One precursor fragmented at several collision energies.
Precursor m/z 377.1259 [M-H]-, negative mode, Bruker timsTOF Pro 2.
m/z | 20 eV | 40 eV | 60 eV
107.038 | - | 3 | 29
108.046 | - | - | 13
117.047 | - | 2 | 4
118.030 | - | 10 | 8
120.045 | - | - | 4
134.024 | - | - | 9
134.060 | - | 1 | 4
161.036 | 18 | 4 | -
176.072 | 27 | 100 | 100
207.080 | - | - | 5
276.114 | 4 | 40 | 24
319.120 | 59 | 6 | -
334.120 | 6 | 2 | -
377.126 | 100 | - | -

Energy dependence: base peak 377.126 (C20H17N4O4-) at low CE -> 176.072 (C10H10NO2-) at high CE.
{"fragments": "319.120 C18H15N4O2-; 176.072 C10H10NO2-; 161.036 C8H5N2O2-; 108.046 C6H6NO-", "formula": "C20H18N4O4", "smiles": "O=C(COc1ccc(N2CCCC2=O)cc1)Nc1cccc(-c2nnco2)c1", "name": "N-[3-(1,3,4-oxadiazol-2-yl)phenyl]-2-[4-(2-oxopyrrolidin-1-yl)phenoxy]acetamide"}
